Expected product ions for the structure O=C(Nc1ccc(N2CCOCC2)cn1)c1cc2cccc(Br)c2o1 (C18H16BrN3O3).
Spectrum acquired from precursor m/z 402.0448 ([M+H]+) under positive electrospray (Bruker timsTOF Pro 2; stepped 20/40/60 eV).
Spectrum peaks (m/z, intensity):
Large [> 30 %]	163.0872 [C9H11N2O+], 402.0453 [C18H17BrN3O3+]
Medium [5–30 %]	92.0498, 135.0923 [C8H11N2+], 166.9497 [C7H4Br+], 179.1054, 206.0936 [C10H12N3O2+], 222.9395 [C9H4BrO2+], 384.0337 [C18H15BrN3O2+]
